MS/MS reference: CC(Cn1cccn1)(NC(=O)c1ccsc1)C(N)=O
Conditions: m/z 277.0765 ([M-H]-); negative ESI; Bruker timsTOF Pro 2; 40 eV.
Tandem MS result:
-----
[67.0311, 1000] (C3H3N2-)
[82.9964, 639] (C4H3S-)
[123.0268, 233]
[125.0096, 41]
[126.0020, 227] (C5H4NOS-)
[132.0449, 60]
[133.0385, 54]
[150.0670, 53] (C7H8N3O-)
[162.0385, 36]
[166.0337, 278] (C8H8NOS-)
[178.0211, 220] (C8H6N2OS-)
[191.0256, 49]
-----
Collision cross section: 159.8
